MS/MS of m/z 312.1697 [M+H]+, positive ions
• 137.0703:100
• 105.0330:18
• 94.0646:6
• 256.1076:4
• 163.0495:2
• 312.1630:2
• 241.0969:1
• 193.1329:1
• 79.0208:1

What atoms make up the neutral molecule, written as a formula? C18H21N3O2
State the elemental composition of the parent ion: C18H22N3O2+
Identify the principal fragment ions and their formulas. 256.1076 C14H14N3O2+, 137.0703 C7H9N2O+, 105.0330 C7H5O+, 94.0646 C6H8N+
Proposed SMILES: CC(C)(C)N(NC(=O)Nc1ccccc1)C(=O)c1ccccc1
MS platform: Orbitrap ID-X
Collision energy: NCE 15
